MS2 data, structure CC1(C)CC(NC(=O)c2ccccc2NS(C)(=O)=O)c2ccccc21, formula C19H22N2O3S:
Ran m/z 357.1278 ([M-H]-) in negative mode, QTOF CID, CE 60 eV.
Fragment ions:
80.051:22,91.044:3,92.051:100,117.047:20,142.067:3,158.098:6
279.151:3
CCS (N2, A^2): 186.7
